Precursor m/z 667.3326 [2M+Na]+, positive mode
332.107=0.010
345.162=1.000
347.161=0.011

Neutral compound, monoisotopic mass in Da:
322.1715
Give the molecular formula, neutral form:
C17H26N2O2S
Instrument:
Bruker timsTOF Pro 2
Energy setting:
20/40/60 eV combined
CCS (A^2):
252.8
